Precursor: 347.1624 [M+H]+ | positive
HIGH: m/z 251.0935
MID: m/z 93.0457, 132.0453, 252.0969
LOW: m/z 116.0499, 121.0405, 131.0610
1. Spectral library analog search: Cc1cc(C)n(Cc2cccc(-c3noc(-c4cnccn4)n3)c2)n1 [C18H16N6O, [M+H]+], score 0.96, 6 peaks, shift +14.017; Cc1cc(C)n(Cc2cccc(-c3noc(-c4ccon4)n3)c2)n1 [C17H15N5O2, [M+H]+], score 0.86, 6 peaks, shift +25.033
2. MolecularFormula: C19H18N6O
3. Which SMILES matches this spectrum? Cc1cnc(-c2nc(-c3cccc(Cn4nc(C)cc4C)c3)no2)cn1
4. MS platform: Bruker timsTOF Pro 2
5. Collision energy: 40 eV
6. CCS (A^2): 192.3
